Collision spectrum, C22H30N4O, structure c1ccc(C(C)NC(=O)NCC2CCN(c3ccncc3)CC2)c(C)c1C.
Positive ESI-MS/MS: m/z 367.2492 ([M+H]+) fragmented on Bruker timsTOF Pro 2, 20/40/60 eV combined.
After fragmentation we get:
intense (> 30 %)	218.130 [C12H16N3O+], 367.251 [C22H31N4O+]
moderate (5–30 %)	133.102 [C10H13+], 175.124 [C11H15N2+], 192.151 [C11H18N3+], 235.156 [C12H19N4O+]
faint (≤ 5 %)	105.071 [C8H9+], 107.061 [C6H7N2+], 108.069 [C6H8N2+], 120.070 [C7H8N2+], 161.108 [C10H13N2+]
CCS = 191.2
